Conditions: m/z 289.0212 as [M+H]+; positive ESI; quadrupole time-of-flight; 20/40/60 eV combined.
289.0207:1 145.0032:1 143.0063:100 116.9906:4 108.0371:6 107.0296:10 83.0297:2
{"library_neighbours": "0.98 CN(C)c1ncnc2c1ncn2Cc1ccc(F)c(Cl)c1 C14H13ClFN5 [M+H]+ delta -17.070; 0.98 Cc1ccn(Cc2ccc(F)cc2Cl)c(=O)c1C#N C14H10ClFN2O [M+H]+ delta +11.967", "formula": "C11H10ClFN2O2S", "smiles": "n1(Cc2ccc(F)c(Cl)c2)ccnc1S(C)(=O)=O"}
